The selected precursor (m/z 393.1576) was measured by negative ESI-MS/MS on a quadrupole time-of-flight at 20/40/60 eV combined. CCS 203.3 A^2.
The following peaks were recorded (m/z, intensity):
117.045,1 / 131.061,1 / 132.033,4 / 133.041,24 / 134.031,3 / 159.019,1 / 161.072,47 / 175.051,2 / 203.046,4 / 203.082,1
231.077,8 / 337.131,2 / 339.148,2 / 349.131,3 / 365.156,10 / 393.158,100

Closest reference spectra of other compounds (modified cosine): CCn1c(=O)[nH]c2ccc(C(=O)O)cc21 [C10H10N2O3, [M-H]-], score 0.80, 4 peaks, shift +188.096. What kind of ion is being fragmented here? [M-H]-. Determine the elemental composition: C21H22N4O4. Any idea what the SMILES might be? CCn1c(=O)n(CCC(=O)Nc2ccc3c(c2)NC(=O)C(C)O3)c2ccccc21.
